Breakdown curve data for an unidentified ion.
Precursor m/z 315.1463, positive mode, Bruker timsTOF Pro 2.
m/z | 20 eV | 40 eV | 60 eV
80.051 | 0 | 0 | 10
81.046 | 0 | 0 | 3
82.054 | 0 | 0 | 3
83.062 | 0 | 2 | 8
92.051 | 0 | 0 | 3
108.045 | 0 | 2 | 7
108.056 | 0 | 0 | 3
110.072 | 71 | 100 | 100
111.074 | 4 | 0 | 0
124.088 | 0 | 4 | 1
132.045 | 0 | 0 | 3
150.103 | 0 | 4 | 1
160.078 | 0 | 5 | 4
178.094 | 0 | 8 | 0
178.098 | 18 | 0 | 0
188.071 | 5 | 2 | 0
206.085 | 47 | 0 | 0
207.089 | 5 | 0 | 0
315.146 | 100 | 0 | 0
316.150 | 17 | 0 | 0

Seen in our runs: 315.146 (C16H19N4O3+) tops the low-energy scan, 110.072 (C5H8N3+) tops the high-energy scan.
How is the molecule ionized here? [M+H]+
Identify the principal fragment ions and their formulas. 178.098 C9H12N3O+, 110.072 C5H8N3+
Give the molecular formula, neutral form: C16H18N4O3
Molecular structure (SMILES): Cn1cc(N2CC(C(=O)Nc3ccccc3O)CCC2=O)cn1
